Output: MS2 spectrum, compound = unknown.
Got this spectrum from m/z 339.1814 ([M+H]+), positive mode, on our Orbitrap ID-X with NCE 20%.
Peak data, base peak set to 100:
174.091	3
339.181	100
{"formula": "C19H22N4O2", "smiles": "C1Cn2cncc2CC1C(=O)NCc1ccc(N2CCCC2=O)cc1"}
